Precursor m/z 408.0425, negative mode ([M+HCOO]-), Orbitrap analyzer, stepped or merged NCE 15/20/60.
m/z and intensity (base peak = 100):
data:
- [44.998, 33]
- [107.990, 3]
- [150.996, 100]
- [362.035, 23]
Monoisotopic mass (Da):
363.0444
Molecular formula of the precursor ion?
C17H15ClN3O5S-
Exercise: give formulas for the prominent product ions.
150.996 C8H4ClO-
Assign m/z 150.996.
C8H4ClO-
What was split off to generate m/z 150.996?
C9H11N3O4S
Give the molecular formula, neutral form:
C16H14ClN3O3S
Calculate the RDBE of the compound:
11
Which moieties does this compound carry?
amide, methoxy, benzene ring, thiophene, pyrimidine, aryl chloride
SMILES:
COc1cc(Cl)ccc1C(=O)NCCn1cnc2ccsc2c1=O
